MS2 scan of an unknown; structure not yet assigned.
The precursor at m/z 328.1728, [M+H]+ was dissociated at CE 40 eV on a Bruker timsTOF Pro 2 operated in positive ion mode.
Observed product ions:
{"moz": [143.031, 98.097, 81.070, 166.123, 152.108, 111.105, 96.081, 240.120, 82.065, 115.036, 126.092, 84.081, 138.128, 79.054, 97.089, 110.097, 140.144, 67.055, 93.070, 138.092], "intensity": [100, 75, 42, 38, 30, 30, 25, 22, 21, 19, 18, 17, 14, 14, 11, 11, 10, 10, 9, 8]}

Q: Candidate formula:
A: C17H23F2NO3
Q: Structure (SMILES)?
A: CC(O)CC1CCCCCN1C(=O)COc1ccc(F)cc1F
